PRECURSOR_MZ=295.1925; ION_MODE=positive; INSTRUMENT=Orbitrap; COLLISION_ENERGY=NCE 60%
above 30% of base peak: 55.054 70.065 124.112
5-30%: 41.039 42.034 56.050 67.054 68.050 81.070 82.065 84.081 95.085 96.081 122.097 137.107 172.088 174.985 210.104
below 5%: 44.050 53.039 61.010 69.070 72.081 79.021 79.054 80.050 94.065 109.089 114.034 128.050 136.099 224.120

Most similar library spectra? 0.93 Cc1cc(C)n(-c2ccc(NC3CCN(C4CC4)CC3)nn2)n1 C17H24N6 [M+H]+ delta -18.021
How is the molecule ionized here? [M+H]+
Candidate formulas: C18H22N4 (+2.6 ppm), C17H27ClN2 (-3.6 ppm), C8H20F2N10 (+4.0 ppm), C14H30O4S (-4.3 ppm), C10H26N6O2S (+4.9 ppm); 8 CHNOPSFCl formulas within 5 ppm
Candidate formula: C18H22N4
Which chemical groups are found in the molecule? tertiary amine; benzene ring; piperidine
Assigned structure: N1(C2CC2)CCC(Nc2cnc(-c3ccccc3)cn2)CC1
